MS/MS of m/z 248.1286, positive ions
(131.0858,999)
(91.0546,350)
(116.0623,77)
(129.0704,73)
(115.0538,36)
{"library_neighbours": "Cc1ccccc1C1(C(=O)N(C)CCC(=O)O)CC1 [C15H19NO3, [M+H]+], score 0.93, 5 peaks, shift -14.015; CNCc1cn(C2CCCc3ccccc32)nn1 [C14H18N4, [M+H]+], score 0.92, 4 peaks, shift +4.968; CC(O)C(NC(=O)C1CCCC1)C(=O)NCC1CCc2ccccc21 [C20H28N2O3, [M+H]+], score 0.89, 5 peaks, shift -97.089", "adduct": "[M+H]+", "formula": "C14H17NO3", "diagnostic_ions": "91.0546 = benzyl/tropylium", "smiles": "COC(=O)CNC(=O)C1CCCc2ccccc21", "instrument": "Bruker timsTOF Pro 2", "collision_energy": "40 eV", "ccs": "155.1"}
